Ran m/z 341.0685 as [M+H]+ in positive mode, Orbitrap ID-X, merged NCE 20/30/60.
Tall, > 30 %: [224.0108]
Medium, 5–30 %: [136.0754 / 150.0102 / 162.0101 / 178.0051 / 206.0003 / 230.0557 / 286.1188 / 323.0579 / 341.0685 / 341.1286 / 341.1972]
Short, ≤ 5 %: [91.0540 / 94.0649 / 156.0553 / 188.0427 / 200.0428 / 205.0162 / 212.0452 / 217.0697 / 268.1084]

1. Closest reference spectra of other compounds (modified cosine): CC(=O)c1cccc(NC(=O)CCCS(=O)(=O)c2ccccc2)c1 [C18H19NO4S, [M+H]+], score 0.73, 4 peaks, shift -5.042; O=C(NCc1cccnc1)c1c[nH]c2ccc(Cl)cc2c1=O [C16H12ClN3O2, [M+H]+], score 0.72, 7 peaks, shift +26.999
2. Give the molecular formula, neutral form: C18H13ClN2O3
3. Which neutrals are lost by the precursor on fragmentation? H2O (water) to 323.0579
4. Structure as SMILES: CC(=O)c1ccc(NC(=O)c2c[nH]c3ccc(Cl)cc3c2=O)cc1
